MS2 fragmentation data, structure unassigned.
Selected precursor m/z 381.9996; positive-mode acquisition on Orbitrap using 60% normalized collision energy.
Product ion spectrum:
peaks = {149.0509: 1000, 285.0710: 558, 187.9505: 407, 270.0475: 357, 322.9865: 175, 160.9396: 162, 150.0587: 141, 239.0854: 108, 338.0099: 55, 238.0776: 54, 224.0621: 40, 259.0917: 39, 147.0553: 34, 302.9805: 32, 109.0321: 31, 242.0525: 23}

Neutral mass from [M+H]+: 381.9996 - 1.0073 = 380.9923 Da.
Elemental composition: C15H10BrF2N3O2, -0.3 ppm, RDBE 11.
Fragments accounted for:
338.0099 C14H11BrF2N3+, loss of carbon dioxide (CO2)
285.0710 C15H9F2N3O+, loss of BrH2O
270.0475 C14H6F2N3O+, loss of CH5BrO
239.0854 C14H10FN3+, loss of CHBrFO2
187.9505 C6H4BrFN+, loss of C9H7FN2O2
150.0587 C8H7FN2+, loss of C7H4BrFNO2
149.0509 C8H6FN2+, loss of C7H5BrFNO2
Substructure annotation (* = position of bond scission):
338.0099 *c1cc2c(ncn2C)c(F)c1Nc1ccc(Br)cc1F
285.0710 *C(=O)c1cc2c(ncn2C)c(F)c1Nc1ccc(*)cc1F
187.9505 *Nc1ccc(Br)cc1F
150.0587 *c1cc2c(ncn2C)c(F)c1*
Note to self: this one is Cn1cnc2c(F)c(Nc3ccc(Br)cc3F)c(C(=O)O)cc21, C15H10BrF2N3O2.
Other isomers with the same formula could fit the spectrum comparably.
